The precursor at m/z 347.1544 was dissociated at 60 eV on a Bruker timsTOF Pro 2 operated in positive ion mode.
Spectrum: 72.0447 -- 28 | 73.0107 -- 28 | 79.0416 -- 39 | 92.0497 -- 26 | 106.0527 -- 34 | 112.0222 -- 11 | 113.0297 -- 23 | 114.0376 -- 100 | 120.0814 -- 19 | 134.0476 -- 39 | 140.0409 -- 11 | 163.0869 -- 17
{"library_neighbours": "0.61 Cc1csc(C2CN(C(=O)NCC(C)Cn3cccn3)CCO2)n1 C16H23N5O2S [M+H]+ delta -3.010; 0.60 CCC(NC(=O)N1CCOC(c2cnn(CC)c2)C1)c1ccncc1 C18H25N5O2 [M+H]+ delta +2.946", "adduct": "[M+H]+", "candidate_formulas": "C17H22N4O2S (+2.2 ppm), C16H24ClFN2O3 (+3.4 ppm), C20H24FO2P (-7.7 ppm); 68 CHNOPSFCl formulas within 10 ppm", "formula": "C17H22N4O2S", "precursor_ion": "C17H23N4O2S+", "smiles": "CCC(NC(=O)N1CCOC(c2nc(C)cs2)C1)c1ccncc1"}
